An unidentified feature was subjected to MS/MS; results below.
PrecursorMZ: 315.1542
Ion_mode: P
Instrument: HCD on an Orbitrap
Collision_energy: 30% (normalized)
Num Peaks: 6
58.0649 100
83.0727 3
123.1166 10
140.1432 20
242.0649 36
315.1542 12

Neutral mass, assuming [M+H]+: 315.1542 - 1.0073 = 314.1469 Da.
Formula: C15H23FN2O2S, +1.6 ppm, RDBE 5 (one of 18 candidates at 5 ppm).
Interpretation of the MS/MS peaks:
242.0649 C11H13FNO2S+, loss of C4H11N
140.1432 C9H18N+, loss of C6H6FNO2S
123.1166 C9H15+, loss of C6H9FN2O2S
58.0649 C3H8N+, loss of C12H16FNO2S
We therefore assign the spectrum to CC1(C)CC(NS(=O)(=O)c2ccccc2F)CC(C)(C)N1, a compound of formula C15H23FN2O2S.
